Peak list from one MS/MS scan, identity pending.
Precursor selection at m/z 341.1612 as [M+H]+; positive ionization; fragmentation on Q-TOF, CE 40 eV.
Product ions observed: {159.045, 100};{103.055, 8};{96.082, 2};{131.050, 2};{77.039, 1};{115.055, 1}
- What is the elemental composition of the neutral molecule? C18H20N4O3
- What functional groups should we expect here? amide; alcohol; benzene ring; piperidine; furan
- Suggested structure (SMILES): c1cnnn1CC1(O)CCCN(C(=O)c2oc3ccccc3c2C)C1
